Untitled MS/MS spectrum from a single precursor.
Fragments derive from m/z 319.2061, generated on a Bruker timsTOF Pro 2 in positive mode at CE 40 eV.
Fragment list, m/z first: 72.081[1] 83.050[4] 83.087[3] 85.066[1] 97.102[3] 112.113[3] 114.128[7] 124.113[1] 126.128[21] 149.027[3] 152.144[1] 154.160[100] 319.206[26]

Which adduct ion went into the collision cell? [M+H]+
What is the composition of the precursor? C15H31N2O3S+
Major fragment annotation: 154.160 C10H20N+; 126.128 C8H16N+; 114.128 C7H16N+; 97.102 C7H13+; 83.050 C5H7O+
Assign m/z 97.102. C7H13+
For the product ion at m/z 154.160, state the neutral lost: C5H11NO3S
Molecular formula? C15H30N2O3S
Groups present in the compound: tertiary amine, sulfonamide, piperidine
Structure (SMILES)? CC1CC(C)CN(CC(C)NS(=O)(=O)CC2CCOC2)C1
Compound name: N-[1-(3,5-dimethylpiperidin-1-yl)propan-2-yl]-1-(oxolan-3-yl)methanesulfonamide
